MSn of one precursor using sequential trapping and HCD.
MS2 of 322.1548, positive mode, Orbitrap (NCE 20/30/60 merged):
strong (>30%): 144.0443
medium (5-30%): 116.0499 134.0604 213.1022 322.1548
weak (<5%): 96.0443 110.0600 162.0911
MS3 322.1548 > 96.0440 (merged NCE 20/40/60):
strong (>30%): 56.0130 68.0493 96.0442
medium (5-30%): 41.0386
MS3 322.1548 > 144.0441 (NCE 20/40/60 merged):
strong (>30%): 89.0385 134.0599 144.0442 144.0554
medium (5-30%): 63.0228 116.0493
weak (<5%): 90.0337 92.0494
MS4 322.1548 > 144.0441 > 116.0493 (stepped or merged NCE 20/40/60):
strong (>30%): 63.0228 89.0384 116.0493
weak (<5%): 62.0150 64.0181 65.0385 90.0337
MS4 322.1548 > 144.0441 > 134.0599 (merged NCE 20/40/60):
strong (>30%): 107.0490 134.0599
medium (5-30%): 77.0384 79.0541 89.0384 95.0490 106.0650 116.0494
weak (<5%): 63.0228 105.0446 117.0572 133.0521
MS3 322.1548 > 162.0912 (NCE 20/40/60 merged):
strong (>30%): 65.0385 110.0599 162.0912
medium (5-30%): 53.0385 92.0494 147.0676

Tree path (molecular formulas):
C19H20N3O2+ -(C14H14N2O)-> C5H6NO+
C19H20N3O2+ -(C10H14N2O)-> C9H6NO+ -(CO)-> C8H6N+
C19H20N3O2+ -(C9H8N2O)-> C10H12NO+
Note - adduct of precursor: [M+H]+. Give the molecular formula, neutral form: C19H19N3O2. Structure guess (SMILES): Cc1ccc(OC2CCN(C(=O)c3ccc4cc[nH]c4c3)C2)nc1.
